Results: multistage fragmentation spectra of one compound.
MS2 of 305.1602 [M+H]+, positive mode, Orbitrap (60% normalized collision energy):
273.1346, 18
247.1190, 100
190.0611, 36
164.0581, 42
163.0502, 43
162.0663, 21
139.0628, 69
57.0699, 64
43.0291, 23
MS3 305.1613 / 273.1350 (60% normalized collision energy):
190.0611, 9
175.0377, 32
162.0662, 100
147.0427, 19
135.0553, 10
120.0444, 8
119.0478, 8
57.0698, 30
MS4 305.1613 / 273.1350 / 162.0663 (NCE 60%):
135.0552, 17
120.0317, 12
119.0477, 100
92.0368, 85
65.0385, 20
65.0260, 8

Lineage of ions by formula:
C15H21N4O3+, minus CH4O gives C14H17N4O2+
Q: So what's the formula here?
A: C15H20N4O3
Q: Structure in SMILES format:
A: COc1ccc(OC)c(Nc2nc(=O)c(C(C)(C)C)n[nH]2)c1
